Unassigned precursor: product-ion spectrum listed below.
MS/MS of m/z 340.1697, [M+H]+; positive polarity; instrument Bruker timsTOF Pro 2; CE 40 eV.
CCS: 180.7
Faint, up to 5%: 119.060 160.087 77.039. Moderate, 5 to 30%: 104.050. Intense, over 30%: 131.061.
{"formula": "C16H25N3O3S", "smiles": "COC(CC(C)C)CS(=O)(=O)N(C)Cc1nc2ccccc2[nH]1"}
